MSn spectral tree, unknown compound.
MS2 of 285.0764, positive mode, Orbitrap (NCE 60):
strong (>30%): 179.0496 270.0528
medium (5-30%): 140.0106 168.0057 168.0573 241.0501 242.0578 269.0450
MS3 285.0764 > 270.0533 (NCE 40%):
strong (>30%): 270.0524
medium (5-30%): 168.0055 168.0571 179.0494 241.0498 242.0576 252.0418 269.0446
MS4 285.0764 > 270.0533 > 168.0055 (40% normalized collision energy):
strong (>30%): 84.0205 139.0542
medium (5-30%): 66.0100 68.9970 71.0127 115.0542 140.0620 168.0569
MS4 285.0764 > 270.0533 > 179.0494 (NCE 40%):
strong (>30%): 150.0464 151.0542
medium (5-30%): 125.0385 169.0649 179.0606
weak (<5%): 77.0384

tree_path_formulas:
C16H13O5+ -(CH3)-> C15H10O5+
Q: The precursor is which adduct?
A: [M+H]+
Q: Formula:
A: C16H12O5
Q: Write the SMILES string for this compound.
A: COc1c(O)cc(O)c2c(=O)cc(-c3ccccc3)oc12
Q: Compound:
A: Wogonin
